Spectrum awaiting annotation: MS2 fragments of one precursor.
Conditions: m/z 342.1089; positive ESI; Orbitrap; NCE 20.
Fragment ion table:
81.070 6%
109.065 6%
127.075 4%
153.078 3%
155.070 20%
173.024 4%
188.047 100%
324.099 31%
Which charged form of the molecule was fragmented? [M+H]+. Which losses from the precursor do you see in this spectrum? H2O (water) to 324.099. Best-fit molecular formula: C16H20ClNO5. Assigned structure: COc1cc(NC(=O)C2CCCCC2C(=O)O)c(OC)cc1Cl.
